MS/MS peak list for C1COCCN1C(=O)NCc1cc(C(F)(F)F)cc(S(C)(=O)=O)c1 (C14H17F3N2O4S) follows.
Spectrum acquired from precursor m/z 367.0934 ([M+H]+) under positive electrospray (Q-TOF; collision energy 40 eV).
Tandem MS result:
- HIGH: 88.0763 [C4H10NO+]
- MID: 237.0195 [C9H8F3O2S+], 70.0658 [C4H8N+]
- LOW: 158.0341 [C8H5F3+], 114.0555 [C5H8NO2+], 70.0293 [C3H4NO+]
